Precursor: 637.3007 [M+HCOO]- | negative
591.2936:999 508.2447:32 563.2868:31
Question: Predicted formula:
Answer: C32H36N10O2
Question: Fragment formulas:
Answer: 591.2936 C32H35N10O2-; 508.2447 C29H30N7O2-
Question: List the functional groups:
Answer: amide, tertiary amine, aniline nitrogen, benzene ring, piperazine, imidazole
Question: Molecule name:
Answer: Targapremir-210
Question: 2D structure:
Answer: CN1CCN(c2ccc3nc(-c4ccc5nc(-c6cccc(OCCCC(=O)NCCCN=[N+]=[N-])c6)[nH]c5c4)[nH]c3c2)CC1
Question: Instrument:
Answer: Orbitrap ID-X
Question: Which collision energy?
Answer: 20% (normalized)
